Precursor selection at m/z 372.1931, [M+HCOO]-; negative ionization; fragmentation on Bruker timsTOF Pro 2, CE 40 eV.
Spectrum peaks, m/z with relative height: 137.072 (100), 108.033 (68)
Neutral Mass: 327.1947
Formula: C19H25N3O2
Fragments: 137.072 C7H9N2O-; 108.033 C5H4N2O-
Smiles: CCn1cc(NC(=O)NC(C)(C)CCc2ccccc2)ccc1=O
